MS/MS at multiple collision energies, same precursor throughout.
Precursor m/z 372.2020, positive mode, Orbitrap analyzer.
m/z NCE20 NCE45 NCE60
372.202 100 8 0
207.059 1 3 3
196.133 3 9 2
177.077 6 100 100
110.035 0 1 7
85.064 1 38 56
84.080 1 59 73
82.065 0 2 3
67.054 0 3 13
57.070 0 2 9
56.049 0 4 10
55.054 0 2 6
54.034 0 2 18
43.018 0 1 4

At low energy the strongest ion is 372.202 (C19H26N5O3+), but at high energy 177.077 (C8H9N4O+) outgrows it.
{"adduct": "[M+H]+", "formula": "C19H25N5O3", "smiles": "O=C(C1CCCCO1)N1CCC(COc2ccc3nnc(C4CC4)n3n2)C1"}
